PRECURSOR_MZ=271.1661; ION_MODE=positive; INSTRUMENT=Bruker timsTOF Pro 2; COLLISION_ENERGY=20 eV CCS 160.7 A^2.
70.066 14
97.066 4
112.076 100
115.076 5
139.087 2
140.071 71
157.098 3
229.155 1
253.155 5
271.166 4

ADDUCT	[M+H]+
FORMULA	C13H22N2O4
PRECURSOR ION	C13H23N2O4+
NEUTRAL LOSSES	H2O (water) to 253.155
SMILES	CC(=O)N1CCCC1C(=O)NC(C)(C)CCC(=O)O
